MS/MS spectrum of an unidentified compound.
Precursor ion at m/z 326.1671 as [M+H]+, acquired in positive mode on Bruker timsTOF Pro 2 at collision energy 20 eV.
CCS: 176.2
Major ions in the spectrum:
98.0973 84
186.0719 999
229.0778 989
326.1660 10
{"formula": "C19H20FN3O", "smiles": "C=CCN(CC=C)C(=O)NC(c1ccc(F)cc1)c1ccccn1"}
